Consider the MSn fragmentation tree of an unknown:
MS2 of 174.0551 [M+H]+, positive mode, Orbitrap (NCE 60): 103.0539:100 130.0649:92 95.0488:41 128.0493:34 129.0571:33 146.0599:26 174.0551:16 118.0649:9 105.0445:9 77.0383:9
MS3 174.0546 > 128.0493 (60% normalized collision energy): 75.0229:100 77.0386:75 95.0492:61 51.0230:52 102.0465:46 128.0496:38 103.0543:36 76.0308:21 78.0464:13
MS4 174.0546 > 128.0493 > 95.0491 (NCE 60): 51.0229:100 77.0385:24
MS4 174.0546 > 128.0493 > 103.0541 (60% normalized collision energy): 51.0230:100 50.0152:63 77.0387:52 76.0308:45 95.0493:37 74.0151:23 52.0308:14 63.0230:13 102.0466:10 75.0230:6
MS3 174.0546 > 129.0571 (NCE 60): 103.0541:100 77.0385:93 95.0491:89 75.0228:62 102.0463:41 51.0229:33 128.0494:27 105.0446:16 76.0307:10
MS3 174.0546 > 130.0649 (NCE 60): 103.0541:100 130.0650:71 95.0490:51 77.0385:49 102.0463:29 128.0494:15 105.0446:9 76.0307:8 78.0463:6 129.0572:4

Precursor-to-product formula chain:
C10H8NO2+ -(CH2O2)-> C9H6N+
C10H8NO2+ -(CHO2)-> C9H7N+
C10H8NO2+ -(CO2)-> C9H8N+
Based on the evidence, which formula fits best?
C10H7NO2
Translate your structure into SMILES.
O=C(O)c1ccc2cnccc2c1
Name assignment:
Isoquinoline-6-carboxylic acid
